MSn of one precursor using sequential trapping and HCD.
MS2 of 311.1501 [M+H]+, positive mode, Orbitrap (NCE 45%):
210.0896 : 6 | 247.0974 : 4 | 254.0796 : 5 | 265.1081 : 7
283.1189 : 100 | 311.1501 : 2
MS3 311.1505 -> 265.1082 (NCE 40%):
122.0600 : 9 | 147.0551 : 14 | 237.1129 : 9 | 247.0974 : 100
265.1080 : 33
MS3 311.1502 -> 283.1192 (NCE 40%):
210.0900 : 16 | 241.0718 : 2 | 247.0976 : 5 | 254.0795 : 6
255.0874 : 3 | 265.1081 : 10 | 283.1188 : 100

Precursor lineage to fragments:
C17H19N4O2+ -(C2H6O)-> C15H13N4O+
C17H19N4O2+ -(C2H4)-> C15H15N4O2+
Formula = C17H18N4O2
Smiles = CCCc1c(C(=O)OCC)cnc2nc(-c3ccccc3)nn12
Name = ethyl 2-phenyl-7-propyl[1,2,4]triazolo[1,5-a]pyrimidine-6-carboxylate
